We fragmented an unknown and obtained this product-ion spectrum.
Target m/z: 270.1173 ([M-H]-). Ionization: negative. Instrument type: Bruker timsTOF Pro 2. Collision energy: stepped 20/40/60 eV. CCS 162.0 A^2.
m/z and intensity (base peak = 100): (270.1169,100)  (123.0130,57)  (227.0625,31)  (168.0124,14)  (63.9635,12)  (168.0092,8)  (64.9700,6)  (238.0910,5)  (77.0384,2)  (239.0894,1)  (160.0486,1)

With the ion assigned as [M-H]-, the free molecule has mass 270.1173 + 1.0073 = 271.1246.
A 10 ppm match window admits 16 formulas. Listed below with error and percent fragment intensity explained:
C11H15F2N5O +0.4 ppm, 80%
C13H21NO3S +1.3 ppm, 92%
C14H14FN5 +4.6 ppm, 75%
C13H18FNO4 +9.6 ppm, 69%
m/z 63.9635: O2S- (C13H21NO3S); unassigned (C11H15F2N5O).
Formula C13H21NO3S matches the most product ion signal (+1.3 ppm, 4 rings plus double bonds).
Fragment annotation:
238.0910 C12H16NO2S-, loss of methanol (CH4O)
227.0625 C10H13NO3S-, loss of C3H7
168.0124 C7H6NO2S-, loss of C6H14O
123.0130 C3H7O3S-, loss of C10H13N
64.9700 HO2S-, loss of C13H19NO
63.9635 O2S-, loss of C13H20NO
Cleaved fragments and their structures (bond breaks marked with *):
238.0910 *CCS(=O)(=O)NC(c1ccccc1)C(C)C
227.0625 *C(NS(=O)(=O)CCOC)c1ccccc1
168.0124 *C(NS(*)(=O)=O)c1ccccc1
123.0130 *S(=O)(=O)CCOC
Spectrum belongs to 2-methoxy-N-(2-methyl-1-phenylpropyl)ethane-1-sulfonamide (C13H21NO3S); structure given as COCCS(=O)(=O)NC(c1ccccc1)C(C)C.
